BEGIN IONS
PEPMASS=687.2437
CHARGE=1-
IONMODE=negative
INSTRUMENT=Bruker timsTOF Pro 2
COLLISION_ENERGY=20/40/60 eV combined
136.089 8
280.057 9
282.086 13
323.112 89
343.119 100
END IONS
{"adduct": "[2M-H]-", "formula": "C15H16F4N4O", "smiles": "Cc1nnc(C(NC(=O)c2cccc(C(F)(F)F)c2F)C(C)C)[nH]1"}
